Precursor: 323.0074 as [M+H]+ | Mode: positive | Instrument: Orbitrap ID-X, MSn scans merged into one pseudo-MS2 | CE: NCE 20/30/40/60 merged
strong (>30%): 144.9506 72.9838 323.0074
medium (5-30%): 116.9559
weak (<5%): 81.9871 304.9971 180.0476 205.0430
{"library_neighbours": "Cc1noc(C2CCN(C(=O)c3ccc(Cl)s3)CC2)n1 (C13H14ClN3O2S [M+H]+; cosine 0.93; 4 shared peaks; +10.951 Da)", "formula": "C14H11ClN2OS2", "precursor_ion": "C14H12ClN2OS2+", "fragments": "304.9971 C14H10ClN2S2+, 144.9506 C5H2ClOS+, 116.9559 C4H2ClS+, 81.9871 C4H2S+", "groups": "amide, benzene ring, thiophene, thiazole, aryl chloride", "smiles": "CCc1cccc2sc(NC(=O)c3ccc(Cl)s3)nc12"}
